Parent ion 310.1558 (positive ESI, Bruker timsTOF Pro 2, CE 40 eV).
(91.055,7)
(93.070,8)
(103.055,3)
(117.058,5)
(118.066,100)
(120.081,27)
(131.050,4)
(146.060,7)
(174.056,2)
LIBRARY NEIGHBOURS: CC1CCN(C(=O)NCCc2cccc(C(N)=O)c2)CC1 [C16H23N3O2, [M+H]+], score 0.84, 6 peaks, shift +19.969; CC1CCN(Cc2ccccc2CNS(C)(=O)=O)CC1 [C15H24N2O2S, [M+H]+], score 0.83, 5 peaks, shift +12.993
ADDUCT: [M+H]+
FORMULA: C18H19N3O2
DIAGNOSTIC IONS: 91.055 = benzyl/tropylium
SMILES: NC(=O)c1cccc(CCNC(=O)N2Cc3ccccc3C2)c1
